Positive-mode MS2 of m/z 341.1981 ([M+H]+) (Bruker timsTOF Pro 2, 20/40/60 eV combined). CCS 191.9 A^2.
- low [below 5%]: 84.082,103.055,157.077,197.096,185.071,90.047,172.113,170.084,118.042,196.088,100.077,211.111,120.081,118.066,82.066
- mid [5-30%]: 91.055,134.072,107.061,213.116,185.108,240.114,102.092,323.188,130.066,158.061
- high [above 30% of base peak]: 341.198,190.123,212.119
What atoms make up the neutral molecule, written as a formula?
C19H24N4O2
What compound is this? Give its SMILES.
CCc1ncc(NC(=O)C(c2ccccc2)N2CCC(O)CC2)cn1
